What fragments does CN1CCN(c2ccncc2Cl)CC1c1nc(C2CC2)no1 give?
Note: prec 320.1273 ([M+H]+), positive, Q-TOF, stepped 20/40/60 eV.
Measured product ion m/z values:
abundant, above 30% of base peak: 141.0218 [C6H6ClN2+], 210.0796 [C10H13ClN3+], 320.1281 [C15H19ClN5O+] | less abundant, 5-30%: 82.0656 [C5H8N+], 114.0109 [C5H5ClN+], 127.0187, 129.0217 [C5H6ClN2+], 155.0375 [C7H8ClN2+], 167.0376 [C8H8ClN2+], 174.1030 [C10H12N3+] | low abundance, below 5%: 83.0609 [C4H7N2+], 113.0031, 119.0608 [C7H7N2+], 132.0658, 133.0762 [C8H9N2+], 139.0064 [C6H4ClN2+], 146.0725, 153.0220 [C7H6ClN2+], 159.0799, 195.0562
